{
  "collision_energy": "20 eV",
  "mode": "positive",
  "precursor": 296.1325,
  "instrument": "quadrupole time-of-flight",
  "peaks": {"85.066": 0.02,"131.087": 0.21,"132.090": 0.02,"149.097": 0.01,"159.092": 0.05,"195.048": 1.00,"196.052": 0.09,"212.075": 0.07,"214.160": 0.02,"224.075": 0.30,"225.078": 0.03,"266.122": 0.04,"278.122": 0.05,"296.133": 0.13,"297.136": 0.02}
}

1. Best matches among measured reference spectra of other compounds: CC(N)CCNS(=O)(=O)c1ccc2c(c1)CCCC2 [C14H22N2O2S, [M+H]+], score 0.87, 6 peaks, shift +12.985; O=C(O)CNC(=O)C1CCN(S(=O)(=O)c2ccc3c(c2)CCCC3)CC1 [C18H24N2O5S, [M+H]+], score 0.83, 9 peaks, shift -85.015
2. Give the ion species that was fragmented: [M+H]+
3. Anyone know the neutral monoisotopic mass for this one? 295.1242
4. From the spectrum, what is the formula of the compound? C15H21NO3S
5. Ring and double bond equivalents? 6
6. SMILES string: CC1(CNS(=O)(=O)c2ccc3c(c2)CCCC3)COC1
